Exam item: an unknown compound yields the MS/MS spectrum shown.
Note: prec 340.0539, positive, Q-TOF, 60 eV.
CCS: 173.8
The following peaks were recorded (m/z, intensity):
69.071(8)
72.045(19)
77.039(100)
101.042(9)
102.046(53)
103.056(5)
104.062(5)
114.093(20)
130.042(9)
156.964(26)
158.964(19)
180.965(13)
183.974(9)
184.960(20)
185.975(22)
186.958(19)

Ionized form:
[M+H]+
How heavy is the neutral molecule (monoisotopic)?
339.0470
State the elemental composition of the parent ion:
C15H19BrNO3+
Dominant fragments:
183.974 C7H7BrN+; 180.965 C8H6Br+; 156.964 C6H6Br+; 130.042 C9H6O+; 114.093 C6H12NO+; 102.046 C8H6+; 77.039 C6H5+; 72.045 C3H6NO+
Deduce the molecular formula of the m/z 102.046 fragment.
C8H6+
Which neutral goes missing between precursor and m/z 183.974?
C8H12O3
Marker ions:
77.039 = phenyl
State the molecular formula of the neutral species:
C15H18BrNO3
RDBE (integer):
7
Which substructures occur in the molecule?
carboxylic acid; amide; benzene ring; aryl bromide
Name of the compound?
3-(4-bromophenyl)-3-[(3-methylcyclobutyl)formamido]propanoic acid
Structure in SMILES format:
CC1CC(C(=O)NC(CC(=O)O)c2ccc(Br)cc2)C1
